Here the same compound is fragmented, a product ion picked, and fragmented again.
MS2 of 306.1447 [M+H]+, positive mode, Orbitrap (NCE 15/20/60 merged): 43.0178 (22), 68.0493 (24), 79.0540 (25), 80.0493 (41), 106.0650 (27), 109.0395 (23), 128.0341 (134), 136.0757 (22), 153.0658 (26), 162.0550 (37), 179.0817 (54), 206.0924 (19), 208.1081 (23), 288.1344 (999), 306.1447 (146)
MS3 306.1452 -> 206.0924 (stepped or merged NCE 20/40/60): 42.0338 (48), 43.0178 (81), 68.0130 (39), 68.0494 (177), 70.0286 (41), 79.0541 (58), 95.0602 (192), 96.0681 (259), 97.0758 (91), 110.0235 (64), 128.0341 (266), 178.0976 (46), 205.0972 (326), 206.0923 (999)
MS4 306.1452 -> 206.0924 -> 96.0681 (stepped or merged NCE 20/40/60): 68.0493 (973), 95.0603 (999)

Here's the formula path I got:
C15H20N3O4+ -(C5H8O2)-> C10H12N3O2+ -(C5H4NO2)-> C5H8N2+
Formula	C15H19N3O4
Smiles	N1(CC(O)c2ccco2)CCN(C(=O)c2cc(C)on2)CC1
